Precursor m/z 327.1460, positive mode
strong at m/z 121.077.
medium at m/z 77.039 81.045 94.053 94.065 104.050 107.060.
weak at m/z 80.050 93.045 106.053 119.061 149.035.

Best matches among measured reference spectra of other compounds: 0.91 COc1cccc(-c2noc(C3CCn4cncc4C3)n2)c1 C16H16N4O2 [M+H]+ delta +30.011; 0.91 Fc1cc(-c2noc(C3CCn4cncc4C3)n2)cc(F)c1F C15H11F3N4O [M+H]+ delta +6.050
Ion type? [M+H]+
Formula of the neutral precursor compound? C17H18N4O3
Deduce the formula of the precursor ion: C17H19N4O3+
Common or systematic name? 3-(2,4-dimethoxyphenyl)-5-{5H,6H,7H,8H-imidazo[1,5-a]pyridin-7-yl}-1,2,4-oxadiazole
Structure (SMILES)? COc1ccc(-c2noc(C3CCn4cncc4C3)n2)c(OC)c1
Instrument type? Bruker timsTOF Pro 2
Which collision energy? 60 eV
Collision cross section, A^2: 183.9
